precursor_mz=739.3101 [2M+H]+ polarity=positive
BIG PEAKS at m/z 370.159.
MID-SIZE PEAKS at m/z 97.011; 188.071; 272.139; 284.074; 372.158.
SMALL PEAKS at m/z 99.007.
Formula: C20H23N3O2S
Fragments: 272.139 C15H18N3O2+, 188.071 C11H10NO2+, 97.011 C5H5S+
Smiles: O=C(c1cccc(N2CCCC2=O)c1)N1CCN(Cc2ccsc2)CC1
Instrument: Bruker timsTOF Pro 2
Collision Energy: 20/40/60 eV combined
Ccs: 278.9
